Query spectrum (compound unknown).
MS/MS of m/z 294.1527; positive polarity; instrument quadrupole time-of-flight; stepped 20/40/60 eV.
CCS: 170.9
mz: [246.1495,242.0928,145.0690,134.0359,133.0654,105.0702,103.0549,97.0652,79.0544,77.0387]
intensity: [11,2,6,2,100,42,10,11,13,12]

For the [M+H]+ case the neutral comes to 294.1527 - 1.0073 = 293.1454 Da.
Formula: C16H23NO2S, +1.6 ppm, RDBE 6 (one of 16 candidates at 10 ppm).
Reading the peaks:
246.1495 C15H20NO2+, loss of methanethiol (CH4S)
133.0654 C9H9O+, loss of C7H15NOS
105.0702 C8H9+, loss of C8H15NO2S
103.0549 C8H7+, loss of C8H17NO2S
97.0652 C6H9O+, loss of C10H15NOS
79.0544 C6H7+, loss of C10H17NO2S
77.0387 C6H5+, loss of C10H19NO2S; phenyl
Rough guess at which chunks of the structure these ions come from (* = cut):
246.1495 *C1(CNC(=O)c2ccc(C)cc2C)CCOCC1
133.0654 *C(=O)c1ccc(C)cc1C
105.0702 *c1ccc(C)cc1C
103.0549 *c1ccc(C)cc1C
It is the C16H23NO2S compound drawn as CSC1(CNC(=O)c2ccc(C)cc2C)CCOCC1.
